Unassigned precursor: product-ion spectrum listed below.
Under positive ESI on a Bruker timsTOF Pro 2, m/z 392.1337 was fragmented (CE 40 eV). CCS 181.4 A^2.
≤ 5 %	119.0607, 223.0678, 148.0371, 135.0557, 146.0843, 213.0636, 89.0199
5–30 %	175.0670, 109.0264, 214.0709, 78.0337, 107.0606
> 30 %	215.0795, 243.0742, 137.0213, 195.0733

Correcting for [M+H]+, the parent compound comes out at 392.1337 - 1.0073 = 391.1264 Da.
125 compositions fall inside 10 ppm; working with C18H16F3N5O2 (+2.1 ppm; RDBE 12).
Subformula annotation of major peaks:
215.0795 C10H10F3N2+, loss of C8H7N3O2
195.0733 C10H9F2N2+, loss of C8H8FN3O2
175.0670 C10H8FN2+, loss of C8H9F2N3O2
109.0264 C4H4F3+, loss of C14H13N5O2
78.0337 C5H4N+, loss of C13H13F3N4O2
Explained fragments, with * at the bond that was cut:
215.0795 *C1(C(F)(F)F)CCN(c2ccccn2)C1
78.0337 *c1ccccn1
This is 2-methoxy-3-{5-[1-(pyridin-2-yl)-3-(trifluoromethyl)pyrrolidin-3-yl]-1,2,4-oxadiazol-3-yl}pyridine (C18H16F3N5O2): COc1ncccc1-c1noc(C2(C(F)(F)F)CCN(c3ccccn3)C2)n1
Because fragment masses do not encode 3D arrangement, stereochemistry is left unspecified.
